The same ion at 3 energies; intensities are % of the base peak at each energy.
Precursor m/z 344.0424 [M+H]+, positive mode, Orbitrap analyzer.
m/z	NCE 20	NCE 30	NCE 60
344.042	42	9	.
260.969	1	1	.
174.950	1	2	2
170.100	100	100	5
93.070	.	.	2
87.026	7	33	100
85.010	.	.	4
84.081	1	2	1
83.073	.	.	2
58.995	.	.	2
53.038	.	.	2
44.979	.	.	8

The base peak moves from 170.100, C9H16NS+, at the lowest energy to 87.026, C4H7S+, at the highest.
Formula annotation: C13H18BrN3OS
Best-matching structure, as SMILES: Brc1cnc(OC2CCN(C3CCSC3)CC2)nc1
